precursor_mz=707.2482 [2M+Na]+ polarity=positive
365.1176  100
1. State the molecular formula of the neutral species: C18H16F2N4O
2. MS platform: Bruker timsTOF Pro 2
3. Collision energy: 40 eV
4. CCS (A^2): 266.5
